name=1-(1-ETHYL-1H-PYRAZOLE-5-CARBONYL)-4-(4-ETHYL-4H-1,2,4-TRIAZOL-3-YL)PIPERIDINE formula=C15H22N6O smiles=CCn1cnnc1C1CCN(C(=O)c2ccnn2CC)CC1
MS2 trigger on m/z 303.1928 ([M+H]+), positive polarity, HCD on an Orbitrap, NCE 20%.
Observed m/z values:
(123.055 148),(179.129 32),(207.124 610),
(303.193 999)
